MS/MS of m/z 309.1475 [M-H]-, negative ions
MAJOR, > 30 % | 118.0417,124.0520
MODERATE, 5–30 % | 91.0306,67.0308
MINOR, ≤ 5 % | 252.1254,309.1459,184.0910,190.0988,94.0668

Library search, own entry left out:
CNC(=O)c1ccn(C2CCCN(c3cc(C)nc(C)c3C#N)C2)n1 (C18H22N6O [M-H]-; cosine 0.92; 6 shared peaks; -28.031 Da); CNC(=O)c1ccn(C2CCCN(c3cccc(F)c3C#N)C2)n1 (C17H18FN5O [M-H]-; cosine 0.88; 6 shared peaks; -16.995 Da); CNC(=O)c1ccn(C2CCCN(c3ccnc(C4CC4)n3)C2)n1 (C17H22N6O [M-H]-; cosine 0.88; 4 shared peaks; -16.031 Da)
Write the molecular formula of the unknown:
C16H18N6O
Inferred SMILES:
CNC(=O)c1ccn(C2CCCN(c3ccc(C#N)cn3)C2)n1
Which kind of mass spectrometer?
Bruker timsTOF Pro 2
Energy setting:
20/40/60 eV combined
CCS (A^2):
174.0
